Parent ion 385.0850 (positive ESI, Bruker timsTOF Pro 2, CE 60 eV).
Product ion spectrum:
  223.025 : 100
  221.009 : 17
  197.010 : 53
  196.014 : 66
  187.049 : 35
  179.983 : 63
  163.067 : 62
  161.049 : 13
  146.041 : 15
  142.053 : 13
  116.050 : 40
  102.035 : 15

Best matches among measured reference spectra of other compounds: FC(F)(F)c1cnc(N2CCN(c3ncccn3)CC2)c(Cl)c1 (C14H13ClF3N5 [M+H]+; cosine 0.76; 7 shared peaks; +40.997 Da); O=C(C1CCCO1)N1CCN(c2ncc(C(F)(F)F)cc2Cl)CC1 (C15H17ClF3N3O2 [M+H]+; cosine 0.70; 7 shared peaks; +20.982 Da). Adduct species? [M+H]+. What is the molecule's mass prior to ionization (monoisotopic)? 384.0765. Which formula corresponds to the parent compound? C17H13ClF4N4. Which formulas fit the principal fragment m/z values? 223.025 C8H7ClF3N2+; 221.009 C8H5ClF3N2+; 197.010 C6H5ClF3N2+; 179.983 C6H2ClF3N+; 163.067 C9H8FN2+; 146.041 C9H5FN+; 116.050 C8H6N+; 102.035 C7H4N+. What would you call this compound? 4-{4-[3-chloro-5-(trifluoromethyl)pyridin-2-yl]piperazin-1-yl}-3-fluorobenzonitrile. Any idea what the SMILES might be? FC(F)(F)c1cnc(N2CCN(c3ccc(C#N)cc3F)CC2)c(Cl)c1.
